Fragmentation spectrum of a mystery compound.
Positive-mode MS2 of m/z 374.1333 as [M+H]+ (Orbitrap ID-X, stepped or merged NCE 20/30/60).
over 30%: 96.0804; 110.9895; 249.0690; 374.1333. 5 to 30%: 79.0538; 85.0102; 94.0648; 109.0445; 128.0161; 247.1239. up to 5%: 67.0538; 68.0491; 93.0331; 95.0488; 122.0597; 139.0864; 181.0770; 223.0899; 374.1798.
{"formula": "C19H20FN3O2S", "smiles": "O=C(NC1CC2CC1N(C(=O)NCc1cccc(F)c1)C2)c1cccs1", "name": "N-[(3-FLUOROPHENYL)METHYL]-6-(THIOPHENE-2-AMIDO)-2-AZABICYCLO[2.2.1]HEPTANE-2-CARBOXAMIDE"}
